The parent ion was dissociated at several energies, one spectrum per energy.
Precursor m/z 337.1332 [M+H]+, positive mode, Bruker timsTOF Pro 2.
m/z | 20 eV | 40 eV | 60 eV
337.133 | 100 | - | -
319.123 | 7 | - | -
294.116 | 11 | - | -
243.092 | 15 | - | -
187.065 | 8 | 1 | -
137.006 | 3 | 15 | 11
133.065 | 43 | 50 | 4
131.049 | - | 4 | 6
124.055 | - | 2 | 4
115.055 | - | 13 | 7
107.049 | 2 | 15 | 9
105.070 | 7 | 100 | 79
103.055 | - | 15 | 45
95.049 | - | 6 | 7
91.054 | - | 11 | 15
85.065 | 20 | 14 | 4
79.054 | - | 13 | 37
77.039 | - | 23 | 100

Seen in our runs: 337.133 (C15H21N4O3S+) tops the low-energy scan, 77.039 (C6H5+) tops the high-energy scan.
1. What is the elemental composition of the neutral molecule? C15H20N4O3S
2. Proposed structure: OC(COc1ccccc1)CSc1nnnn1CC1CCCO1
3. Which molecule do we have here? 1-({1-[(oxolan-2-yl)methyl]-1H-1,2,3,4-tetrazol-5-yl}sulfanyl)-3-phenoxypropan-2-ol
